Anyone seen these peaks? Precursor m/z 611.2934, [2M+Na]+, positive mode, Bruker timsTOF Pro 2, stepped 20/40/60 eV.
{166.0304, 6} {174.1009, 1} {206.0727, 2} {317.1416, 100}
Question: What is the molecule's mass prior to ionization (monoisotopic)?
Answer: 294.1514
Question: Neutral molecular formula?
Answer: C14H22N4OS
Question: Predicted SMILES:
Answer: CC(C)c1nnc(SC2CCCCNC2=O)n1C1CC1
